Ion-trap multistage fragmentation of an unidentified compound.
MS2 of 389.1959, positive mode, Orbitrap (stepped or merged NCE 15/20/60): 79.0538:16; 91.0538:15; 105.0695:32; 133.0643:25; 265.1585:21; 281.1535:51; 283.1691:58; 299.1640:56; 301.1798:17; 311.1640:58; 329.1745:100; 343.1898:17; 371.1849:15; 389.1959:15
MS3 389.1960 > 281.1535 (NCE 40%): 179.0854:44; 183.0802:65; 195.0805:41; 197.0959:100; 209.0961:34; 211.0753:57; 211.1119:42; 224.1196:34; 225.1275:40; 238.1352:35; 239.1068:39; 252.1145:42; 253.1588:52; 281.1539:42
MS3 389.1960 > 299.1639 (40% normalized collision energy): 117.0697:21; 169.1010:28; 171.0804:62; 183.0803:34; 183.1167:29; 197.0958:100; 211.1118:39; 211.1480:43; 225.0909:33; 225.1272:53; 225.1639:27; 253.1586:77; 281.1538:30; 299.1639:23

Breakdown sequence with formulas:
C22H29O6+ -(C3H8O4)-> C19H21O2+
C22H29O6+ -(C3H6O3)-> C19H23O3+
Adduct	[M+H-H2O]+
Formula	C22H30O7
Smiles	C=C1C(=O)C23C(O)C1CCC2C12COC3(O)C(O)C1C(C)(C)CCC2OC(C)=O
Name	Lasiokaurin
Reported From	Isodon longitubus, Isodon rugosus, among others
